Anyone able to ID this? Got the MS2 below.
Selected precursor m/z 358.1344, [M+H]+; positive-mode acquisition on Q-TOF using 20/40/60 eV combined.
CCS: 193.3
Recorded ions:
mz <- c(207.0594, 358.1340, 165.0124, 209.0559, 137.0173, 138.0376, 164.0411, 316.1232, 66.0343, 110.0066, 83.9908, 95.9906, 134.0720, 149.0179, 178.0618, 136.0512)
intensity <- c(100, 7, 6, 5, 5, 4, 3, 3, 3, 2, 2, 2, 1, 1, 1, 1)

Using [M+H]+, the arithmetic 358.1344 - 1.0073 gives 357.1271 Da for M.
Of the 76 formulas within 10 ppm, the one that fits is C17H19N5O2S (+3.3 ppm, RDBE 11).
Fragment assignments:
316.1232 C15H18N5OS+, loss of ketene (C2H2O)
207.0594 C10H11N2OS+, loss of C7H9N3O
165.0124 C7H5N2OS+, loss of C10H15N3O
164.0411 C8H8N2S+, loss of C9H12N3O2
137.0173 C6H5N2S+, loss of C11H15N3O2
Product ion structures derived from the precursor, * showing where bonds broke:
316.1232 *Nc1ncccc1NC(=O)c1cc2c(C(C)C)nn(C)c2s1
207.0594 *C(=O)c1cc2c(C(C)C)nn(C)c2s1
165.0124 *C(=O)c1cc2c(*)nn(C)c2s1
137.0173 *c1cc2c(*)nn(C)c2s1
Compound: N-(2-acetamidopyridin-3-yl)-1-methyl-3-(propan-2-yl)-1H-thieno[2,3-c]pyrazole-5-carboxamide. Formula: C17H19N5O2S. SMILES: CC(=O)Nc1ncccc1NC(=O)c1cc2c(C(C)C)nn(C)c2s1.
